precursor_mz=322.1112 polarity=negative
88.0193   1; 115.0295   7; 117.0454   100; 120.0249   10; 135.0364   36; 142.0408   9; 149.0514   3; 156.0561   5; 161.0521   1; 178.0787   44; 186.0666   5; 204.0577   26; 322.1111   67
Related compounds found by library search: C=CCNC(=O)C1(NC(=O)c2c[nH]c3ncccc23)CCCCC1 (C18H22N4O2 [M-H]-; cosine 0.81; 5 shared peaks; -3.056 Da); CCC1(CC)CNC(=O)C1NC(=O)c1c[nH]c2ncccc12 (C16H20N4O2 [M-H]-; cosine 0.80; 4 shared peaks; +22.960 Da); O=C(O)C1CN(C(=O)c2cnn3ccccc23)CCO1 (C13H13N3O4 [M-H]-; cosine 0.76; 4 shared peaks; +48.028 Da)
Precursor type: [M-H]-
So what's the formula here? C17H14FN5O
Translate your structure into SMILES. N#Cc1c(F)cccc1NCCNC(=O)c1c[nH]c2ncccc12
Which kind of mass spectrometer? Bruker timsTOF Pro 2
CE: stepped 20/40/60 eV
Collision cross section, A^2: 176.8
